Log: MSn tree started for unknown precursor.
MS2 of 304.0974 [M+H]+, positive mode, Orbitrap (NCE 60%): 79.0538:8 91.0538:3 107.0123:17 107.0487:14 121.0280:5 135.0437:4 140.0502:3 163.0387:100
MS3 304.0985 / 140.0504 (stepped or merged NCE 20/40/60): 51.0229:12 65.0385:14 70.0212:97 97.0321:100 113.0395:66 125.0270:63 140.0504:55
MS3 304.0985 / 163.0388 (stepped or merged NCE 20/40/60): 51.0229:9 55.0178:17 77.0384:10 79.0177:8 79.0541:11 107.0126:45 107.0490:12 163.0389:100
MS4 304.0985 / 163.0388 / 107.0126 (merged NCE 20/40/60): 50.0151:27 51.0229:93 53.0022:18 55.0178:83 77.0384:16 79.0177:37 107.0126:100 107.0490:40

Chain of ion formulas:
C16H15FNO4+, minus C9H8O3 gives C7H7FNO+
C16H15FNO4+, minus C7H8FNO gives C9H7O3+, minus C3H4O gives C6H3O2+
Question: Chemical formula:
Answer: C16H14FNO4
Question: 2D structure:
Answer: COc1cc(NC(=O)c2cccc3c2OCCO3)ccc1F
